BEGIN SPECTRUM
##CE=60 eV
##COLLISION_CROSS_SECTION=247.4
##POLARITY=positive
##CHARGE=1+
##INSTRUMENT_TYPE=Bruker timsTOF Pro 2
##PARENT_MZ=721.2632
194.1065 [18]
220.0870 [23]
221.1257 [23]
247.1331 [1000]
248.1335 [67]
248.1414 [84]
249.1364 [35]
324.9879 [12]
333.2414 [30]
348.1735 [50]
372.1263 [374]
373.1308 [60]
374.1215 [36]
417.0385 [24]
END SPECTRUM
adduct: [2M+Na]+
neutral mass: 349.1373
formula: C16H20FN5OS
fragments: 247.1331 C11H17FN4Na+
smiles: c1ncc(CN2CC(F)CC2CN(C)C(=O)Nc2ccsc2)cn1
name: 3-{[(2S,4S)-4-fluoro-1-[(pyrimidin-5-yl)methyl]pyrrolidin-2-yl]methyl}-3-methyl-1-(thiophen-3-yl)urea
